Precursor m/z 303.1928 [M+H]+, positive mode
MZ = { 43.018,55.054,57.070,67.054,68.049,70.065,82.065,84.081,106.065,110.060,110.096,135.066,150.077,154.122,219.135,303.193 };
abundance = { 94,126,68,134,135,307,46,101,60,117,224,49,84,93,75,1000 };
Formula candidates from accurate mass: C15H22N6O (0.0 ppm), C7H24ClFN10 (-0.9 ppm), C10H22F4N6 (+4.4 ppm), C14H26N2O5 (+4.5 ppm); 9 CHNOPSFCl formulas within 5 ppm. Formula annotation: C15H22N6O. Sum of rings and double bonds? 8. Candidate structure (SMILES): N1(C2CCOCC2)CCC(Nc2cc(C)nc3ncnn23)C1. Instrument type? Orbitrap ID-X. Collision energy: NCE 20/45/60 merged.
